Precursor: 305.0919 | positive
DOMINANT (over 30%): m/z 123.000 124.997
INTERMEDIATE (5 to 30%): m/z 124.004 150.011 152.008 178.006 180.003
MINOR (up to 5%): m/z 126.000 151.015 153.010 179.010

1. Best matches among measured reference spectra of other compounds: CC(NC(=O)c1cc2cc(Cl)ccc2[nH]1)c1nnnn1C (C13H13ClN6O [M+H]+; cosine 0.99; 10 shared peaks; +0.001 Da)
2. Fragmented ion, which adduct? [M+H]+
3. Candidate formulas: C18H12N2O3 (-0.6 ppm), C13H13ClN6O (+2.3 ppm), C15H19ClF2S (-5.9 ppm), C11H17N2O6P (+7.2 ppm); 65 CHNOPSFCl formulas within 10 ppm
4. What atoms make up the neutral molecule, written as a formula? C13H13ClN6O
5. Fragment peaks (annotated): 178.006 C9H5ClNO+; 150.011 C8H5ClN+
6. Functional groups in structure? amide, benzene ring, indole, aryl chloride
7. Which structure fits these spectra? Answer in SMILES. CC(NC(=O)c1cc2ccc(Cl)cc2[nH]1)c1nnnn1C
8. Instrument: Bruker timsTOF Pro 2
9. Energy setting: 60 eV
10. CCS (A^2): 174.6
